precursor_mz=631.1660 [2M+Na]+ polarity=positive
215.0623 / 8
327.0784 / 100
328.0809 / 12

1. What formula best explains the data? C15H16N2O3S
2. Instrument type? Bruker timsTOF Pro 2
3. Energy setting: 20/40/60 eV combined
4. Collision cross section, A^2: 224.8
